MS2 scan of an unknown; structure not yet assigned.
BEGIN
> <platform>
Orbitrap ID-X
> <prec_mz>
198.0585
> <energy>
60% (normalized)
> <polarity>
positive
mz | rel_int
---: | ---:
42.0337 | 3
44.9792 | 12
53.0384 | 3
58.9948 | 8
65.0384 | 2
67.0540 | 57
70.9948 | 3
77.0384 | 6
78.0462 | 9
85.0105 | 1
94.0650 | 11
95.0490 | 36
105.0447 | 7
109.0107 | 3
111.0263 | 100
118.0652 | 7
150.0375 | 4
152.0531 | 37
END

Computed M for [M+H]+: 198.0585 - 1.0073 = 197.0512
5 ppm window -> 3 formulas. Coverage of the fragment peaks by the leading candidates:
C7H5F2N5 -0.4 ppm, 10%
C9H11NO2S +0.9 ppm, 98%
C6H12FNO3S -4.9 ppm, 28%
m/z 152.0531 cannot arise from C6H12FNO3S, but from C9H11NO2S it is readily C8H10NS+.
Record: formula C9H11NO2S; mass accuracy +0.9 ppm; RDBE 5; chosen by fragment support.
Taking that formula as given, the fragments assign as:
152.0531 C8H10NS+, loss of formic acid (or H2O + CO) (CH2O2)
150.0375 C8H8NS+, loss of CH4O2
111.0263 C6H7S+, loss of C3H5NO2
109.0107 C6H5S+, loss of C3H7NO2
67.0540 C5H7+, loss of C4H5NO2S
53.0384 C4H5+, loss of C5H7NO2S
Annotated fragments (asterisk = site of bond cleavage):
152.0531 *C1CCCc2sc(C)nc21
150.0375 *C1CCCc2sc(C)nc21
With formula C9H11NO2S, the structure that explains the spectrum is Cc1nc2c(s1)CCCC2C(=O)O.
